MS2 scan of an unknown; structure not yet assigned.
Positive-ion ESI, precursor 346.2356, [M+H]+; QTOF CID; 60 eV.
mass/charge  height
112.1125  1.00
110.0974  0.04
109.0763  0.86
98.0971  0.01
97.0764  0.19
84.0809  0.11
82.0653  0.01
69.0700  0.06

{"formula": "C17H27N7O", "smiles": "Cc1c(CNC(=O)Nc2cnn(CCN3CCCCC3)c2)cnn1C", "name": "3-[(1,5-dimethyl-1H-pyrazol-4-yl)methyl]-1-{1-[2-(piperidin-1-yl)ethyl]-1H-pyrazol-4-yl}urea"}
